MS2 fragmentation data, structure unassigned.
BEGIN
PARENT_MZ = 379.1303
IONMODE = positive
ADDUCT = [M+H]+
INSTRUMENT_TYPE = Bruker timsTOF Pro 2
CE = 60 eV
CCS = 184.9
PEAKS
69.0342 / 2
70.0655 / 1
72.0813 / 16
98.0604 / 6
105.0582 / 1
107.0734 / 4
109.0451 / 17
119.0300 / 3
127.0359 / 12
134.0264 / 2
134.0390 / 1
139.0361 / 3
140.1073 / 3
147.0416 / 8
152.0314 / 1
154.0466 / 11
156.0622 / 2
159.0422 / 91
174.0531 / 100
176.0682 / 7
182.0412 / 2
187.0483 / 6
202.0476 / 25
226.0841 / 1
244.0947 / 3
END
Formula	C16H21F3N2O3S
Smiles	Cc1cc(NC(=O)CCCS(=O)(=O)N2CCCC2)cc(C(F)(F)F)c1
